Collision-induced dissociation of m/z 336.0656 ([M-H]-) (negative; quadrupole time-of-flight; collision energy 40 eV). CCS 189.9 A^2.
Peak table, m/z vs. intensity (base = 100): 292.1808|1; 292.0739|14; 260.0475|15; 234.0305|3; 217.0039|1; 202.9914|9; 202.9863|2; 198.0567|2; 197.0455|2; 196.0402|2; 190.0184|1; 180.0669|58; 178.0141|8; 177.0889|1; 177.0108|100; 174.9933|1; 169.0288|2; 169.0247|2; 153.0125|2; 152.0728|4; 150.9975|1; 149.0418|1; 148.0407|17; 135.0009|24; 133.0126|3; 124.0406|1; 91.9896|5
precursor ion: C16H15ClNO5-
fragments: 180.0669 C9H10NO3-, 177.0108 C10H6ClO-, 148.0407 C8H6NO2-
formula: C16H16ClNO5
groups: carboxylic acid, amide, methoxy, benzene ring, furan, aryl chloride
smiles: COCCN(CC(=O)O)C(=O)c1ccc(-c2ccccc2Cl)o1
name: 2-{1-[5-(2-chlorophenyl)furan-2-yl]-N-(2-methoxyethyl)formamido}acetic acid
